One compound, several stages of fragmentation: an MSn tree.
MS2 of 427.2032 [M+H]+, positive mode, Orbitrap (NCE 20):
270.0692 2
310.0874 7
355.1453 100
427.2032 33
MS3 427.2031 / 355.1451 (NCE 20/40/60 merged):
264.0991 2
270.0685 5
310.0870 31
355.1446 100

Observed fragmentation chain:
C20H27N8OS+, minus C4H8O gives C16H19N8S+
1. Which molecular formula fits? C20H26N8OS
2. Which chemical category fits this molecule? Organoheterocyclic compounds / Imidazopyrazines
3. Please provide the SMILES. CCN(Cc1cc(Nc2nc(C)cn3c(-c4cn[nH]c4)cnc23)sn1)C(C)(C)CO
